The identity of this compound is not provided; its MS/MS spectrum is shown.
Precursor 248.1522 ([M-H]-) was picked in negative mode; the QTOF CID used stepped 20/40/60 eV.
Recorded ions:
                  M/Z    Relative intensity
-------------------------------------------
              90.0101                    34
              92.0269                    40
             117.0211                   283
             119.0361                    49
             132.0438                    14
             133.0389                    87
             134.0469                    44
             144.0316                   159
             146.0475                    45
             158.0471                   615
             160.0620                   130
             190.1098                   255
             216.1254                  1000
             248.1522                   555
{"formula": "C12H19N5O", "smiles": "CC(C)CN(CCOC)c1ncnc2nc[nH]c12"}
